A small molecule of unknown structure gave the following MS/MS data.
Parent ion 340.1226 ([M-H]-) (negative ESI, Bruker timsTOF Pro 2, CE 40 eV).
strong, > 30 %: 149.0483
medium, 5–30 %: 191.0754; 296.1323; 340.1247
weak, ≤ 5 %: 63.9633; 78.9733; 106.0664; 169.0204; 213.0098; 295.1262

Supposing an [M-H]- ion, M works out to 340.1226 + 1.0073 = 341.1299 Da.
Accurate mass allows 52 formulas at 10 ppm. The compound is C16H23NO5S (+0.5 ppm, 6 rings plus double bonds).
Product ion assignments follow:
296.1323 C15H22NO3S-, loss of carbon dioxide (CO2)
213.0098 C8H7NO4S-, loss of C8H15O
191.0754 C8H15O3S-, loss of C8H7NO2
149.0483 C8H7NO2-, loss of C8H15O3S
106.0664 C7H8N-, loss of C9H14O5S
Fragmentation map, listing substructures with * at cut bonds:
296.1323 *Cc1ccc(NS(=O)(=O)CC2CCCC(C)(C)O2)cc1
213.0098 *S(=O)(=O)Nc1ccc(CC(=O)O)cc1
191.0754 *S(=O)(=O)CC1CCCC(C)(C)O1
149.0483 *Nc1ccc(CC(=O)O)cc1
Formula C16H23NO5S - structure CC1(C)CCCC(CS(=O)(=O)Nc2ccc(CC(=O)O)cc2)O1.
